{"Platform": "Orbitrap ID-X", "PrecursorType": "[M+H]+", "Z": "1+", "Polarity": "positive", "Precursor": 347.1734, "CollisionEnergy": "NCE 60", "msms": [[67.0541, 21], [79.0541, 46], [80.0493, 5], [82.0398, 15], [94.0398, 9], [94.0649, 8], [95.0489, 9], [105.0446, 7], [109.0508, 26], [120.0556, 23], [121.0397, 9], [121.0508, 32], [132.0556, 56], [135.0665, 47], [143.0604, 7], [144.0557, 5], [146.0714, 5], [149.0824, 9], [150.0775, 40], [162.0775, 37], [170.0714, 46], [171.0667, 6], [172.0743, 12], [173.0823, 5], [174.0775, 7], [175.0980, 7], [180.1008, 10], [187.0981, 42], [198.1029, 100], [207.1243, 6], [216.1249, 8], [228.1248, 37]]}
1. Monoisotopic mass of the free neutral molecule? 346.1654
2. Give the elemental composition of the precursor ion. C18H19N8+
3. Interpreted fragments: 198.1029 C12H12N3+, 187.0981 C10H11N4+, 170.0714 C10H8N3+, 162.0775 C7H8N5+, 150.0775 C6H8N5+, 135.0665 C6H7N4+, 132.0556 C7H6N3+, 79.0541 C6H7+
4. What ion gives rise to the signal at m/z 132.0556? C7H6N3+
5. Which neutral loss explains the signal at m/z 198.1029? C6H7N5
6. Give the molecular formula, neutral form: C18H18N8
7. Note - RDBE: 14
8. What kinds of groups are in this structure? nitrile; pyridine; pyrrolidine
9. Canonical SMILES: Cc1nnc2c(N3CCC4CN(c5ccc(C#N)cn5)CC43)nccn12
